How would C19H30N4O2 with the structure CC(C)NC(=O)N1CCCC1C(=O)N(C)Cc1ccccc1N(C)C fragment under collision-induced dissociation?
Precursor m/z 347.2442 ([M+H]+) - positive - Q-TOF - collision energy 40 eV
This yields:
| m/z | rel. int. |
|---|---|
| 134.0975 | 100 |
| 70.0655 | 6 |
| 118.0661 | 6 |
| 119.0737 | 5 |
| 91.0549 | 4 |
Collision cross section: 182.8
